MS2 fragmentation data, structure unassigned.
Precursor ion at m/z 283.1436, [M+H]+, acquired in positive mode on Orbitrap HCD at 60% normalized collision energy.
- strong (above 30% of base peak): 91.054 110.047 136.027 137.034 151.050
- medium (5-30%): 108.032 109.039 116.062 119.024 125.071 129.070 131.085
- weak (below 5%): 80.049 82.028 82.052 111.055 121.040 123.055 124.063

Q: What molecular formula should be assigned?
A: C17H18N2O2
Q: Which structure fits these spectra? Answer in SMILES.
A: c1(C(C(=O)Nc2ccc(OC)nc2)C2CC2)ccccc1
